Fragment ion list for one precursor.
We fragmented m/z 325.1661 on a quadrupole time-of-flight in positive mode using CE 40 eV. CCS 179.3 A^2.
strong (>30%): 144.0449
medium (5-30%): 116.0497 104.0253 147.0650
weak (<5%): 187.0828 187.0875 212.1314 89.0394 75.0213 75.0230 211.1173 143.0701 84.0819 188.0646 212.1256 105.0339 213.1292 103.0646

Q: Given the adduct [M+H-H2O]+, what is the neutral mass? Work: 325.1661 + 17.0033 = 342.1694 Da.
Formula: C18H22N4O3, +0.6 ppm, RDBE 10 (one of 48 candidates at 10 ppm).
Fragment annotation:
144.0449 C9H6NO+, loss of C9H15N3O
116.0497 C8H6N+, loss of C10H15N3O2
So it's O=C(c1ccc(-n2ccnn2)cc1)N1CCOCC1C1CCCC1O, which fits C18H22N4O3.
